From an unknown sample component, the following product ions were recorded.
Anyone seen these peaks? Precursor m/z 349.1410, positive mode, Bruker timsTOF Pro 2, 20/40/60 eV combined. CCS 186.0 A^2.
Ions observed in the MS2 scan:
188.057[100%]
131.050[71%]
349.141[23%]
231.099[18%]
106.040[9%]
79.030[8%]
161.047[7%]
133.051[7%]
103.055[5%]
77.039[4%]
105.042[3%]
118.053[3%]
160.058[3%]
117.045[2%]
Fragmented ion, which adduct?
[M+H]+
Formula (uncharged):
C18H16N6O2
Which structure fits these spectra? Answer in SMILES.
CN(Cc1cc2ccccc2o1)C(=O)Nc1cnn(-c2ncccn2)c1
